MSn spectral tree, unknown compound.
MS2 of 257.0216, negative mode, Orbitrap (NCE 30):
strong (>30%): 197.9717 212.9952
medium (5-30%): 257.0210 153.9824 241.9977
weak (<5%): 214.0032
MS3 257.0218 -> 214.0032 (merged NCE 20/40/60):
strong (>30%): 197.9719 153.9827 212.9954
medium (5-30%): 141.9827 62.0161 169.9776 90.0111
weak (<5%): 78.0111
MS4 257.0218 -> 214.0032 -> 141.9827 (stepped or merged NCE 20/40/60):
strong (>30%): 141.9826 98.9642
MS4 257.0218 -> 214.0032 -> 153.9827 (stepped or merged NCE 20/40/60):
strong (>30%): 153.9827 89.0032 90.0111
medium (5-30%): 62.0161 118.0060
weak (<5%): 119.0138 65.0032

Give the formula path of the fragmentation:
C11H10ClO5- -(C2H3O)-> C9H7ClO4- -(C3H4O2)-> C6H3ClO2-
C11H10ClO5- -(C2H3O)-> C9H7ClO4- -(C2H4O2)-> C7H3ClO2-
Which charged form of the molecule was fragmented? [M-H]-
Molecular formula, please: C11H11ClO5
Compound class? Benzopyrans / 2-benzopyrans
Compound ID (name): 4-hydroxy-6-methoxy-7-chloromellein
SMILES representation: COc1cc2c(c(O)c1Cl)C(=O)OC(C)C2O
